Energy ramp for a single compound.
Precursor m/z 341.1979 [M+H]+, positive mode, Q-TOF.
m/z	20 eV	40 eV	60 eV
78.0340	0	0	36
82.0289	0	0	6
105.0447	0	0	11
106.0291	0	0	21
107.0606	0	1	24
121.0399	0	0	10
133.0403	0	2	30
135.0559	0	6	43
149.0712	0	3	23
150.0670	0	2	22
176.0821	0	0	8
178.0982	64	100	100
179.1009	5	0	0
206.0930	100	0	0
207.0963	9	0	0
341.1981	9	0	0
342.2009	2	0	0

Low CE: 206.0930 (C10H12N3O2+) most intense. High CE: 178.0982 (C9H12N3O+) most intense.
{"fragments": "206.0930 C10H12N3O2+, 178.0982 C9H12N3O+, 150.0670 C7H8N3O+, 149.0712 C8H9N2O+, 135.0559 C7H7N2O+, 133.0403 C7H5N2O+, 107.0606 C6H7N2+, 106.0291 C6H4NO+", "formula": "C19H24N4O2", "smiles": "CCNC(=O)c1ccc(NCC(=O)Nc2c(C)cc(C)cc2C)nc1"}
